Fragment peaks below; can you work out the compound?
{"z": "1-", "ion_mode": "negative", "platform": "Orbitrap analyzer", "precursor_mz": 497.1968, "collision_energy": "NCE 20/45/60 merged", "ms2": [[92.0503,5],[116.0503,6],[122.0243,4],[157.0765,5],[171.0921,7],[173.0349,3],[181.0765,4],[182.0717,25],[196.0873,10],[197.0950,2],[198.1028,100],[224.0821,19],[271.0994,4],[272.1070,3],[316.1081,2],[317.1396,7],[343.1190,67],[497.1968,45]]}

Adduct [M-H]- -> M = 497.1968 + 1.0073 = 498.2041 Da
Mass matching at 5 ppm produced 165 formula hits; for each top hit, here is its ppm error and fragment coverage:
C19H31ClN10O2S 0.0 ppm, 95%
C18H31N10O3PS +0.4 ppm, 100%
C22H32F2N6OS2 -1.3 ppm, 93%
C32H26N4O2 -3.0 ppm, 100%
Candidate C32H26N4O2 preferred (-3.0 ppm, RDBE 22); candidates such as C18H31N10O3PS achieve the same coverage only with more heteroatom kinds.
Main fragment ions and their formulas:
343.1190 C20H15N4O2-, loss of C12H10
224.0821 C13H10N3O-, loss of C19H15NO
198.1028 C12H12N3-, loss of C20H13NO2
196.0873 C12H10N3-, loss of C20H15NO2
182.0717 C11H8N3-, loss of C21H17NO2
Substructure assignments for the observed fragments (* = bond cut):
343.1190 *C(=O)Nc1ccc(C(=O)N2CCc3[nH]c(C)nc3-c3ccccc32)cc1
224.0821 *C(=O)N1CCc2[nH]c(C)nc2-c2ccccc21
198.1028 *N1CCc2[nH]c(C)nc2-c2ccccc21
196.0873 *N1CCc2[nH]c(C)nc2-c2ccccc21
The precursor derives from Conivaptan (C32H26N4O2), SMILES Cc1nc2c([nH]1)CCN(C(=O)c1ccc(NC(=O)c3ccccc3-c3ccccc3)cc1)c1ccccc1-2.
